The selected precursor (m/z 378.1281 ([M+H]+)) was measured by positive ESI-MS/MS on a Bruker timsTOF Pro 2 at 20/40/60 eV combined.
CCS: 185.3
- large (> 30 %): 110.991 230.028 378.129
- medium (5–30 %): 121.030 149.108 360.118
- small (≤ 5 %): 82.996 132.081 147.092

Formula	C21H19N3O2S
Groups	amide, benzene ring, pyridine, pyrrolidine, thiophene
Smiles	O=C(Nc1ccc(C(=O)N2CCCC2c2cccnc2)cc1)c1cccs1
Name	N-{4-[2-(pyridin-3-yl)pyrrolidine-1-carbonyl]phenyl}thiophene-2-carboxamide
